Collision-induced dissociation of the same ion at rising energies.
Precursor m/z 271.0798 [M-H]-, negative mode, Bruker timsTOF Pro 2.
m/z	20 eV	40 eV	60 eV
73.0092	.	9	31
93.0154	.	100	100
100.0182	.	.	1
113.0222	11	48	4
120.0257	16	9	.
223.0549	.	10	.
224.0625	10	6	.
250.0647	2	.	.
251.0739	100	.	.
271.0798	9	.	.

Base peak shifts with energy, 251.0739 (C14H8FN4-) first, then 93.0154 (C6H2F-) at the top of the ramp.
Predicted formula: C14H10F2N4. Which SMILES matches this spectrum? Fc1ccc(CNc2ccc3nccnc3n2)c(F)c1.
